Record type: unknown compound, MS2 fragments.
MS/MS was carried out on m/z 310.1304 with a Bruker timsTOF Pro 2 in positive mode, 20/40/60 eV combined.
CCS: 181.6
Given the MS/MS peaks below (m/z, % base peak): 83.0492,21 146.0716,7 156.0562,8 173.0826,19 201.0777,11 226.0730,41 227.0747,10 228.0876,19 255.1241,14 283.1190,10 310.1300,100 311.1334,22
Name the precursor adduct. [M+H]+
What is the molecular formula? C16H15N5O2
Propose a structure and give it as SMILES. O=c1[nH]cnc2c1cnn2-c1ccc(NC(=O)C2CC2C)cc1
Identified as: 2-methyl-N-(4-{4-oxo-1H,4H,5H-pyrazolo[3,4-d]pyrimidin-1-yl}phenyl)cyclopropane-1-carboxamide
